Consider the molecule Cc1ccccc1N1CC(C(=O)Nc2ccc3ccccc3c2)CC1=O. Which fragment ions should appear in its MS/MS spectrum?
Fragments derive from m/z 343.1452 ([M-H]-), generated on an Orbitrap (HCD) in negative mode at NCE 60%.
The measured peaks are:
[41.998,13] [53.003,9] [80.998,4] [106.066,4] [142.065,82]
[153.070,7] [160.076,20] [181.052,14] [188.071,5] [194.060,7]
[196.076,100] [224.071,21]
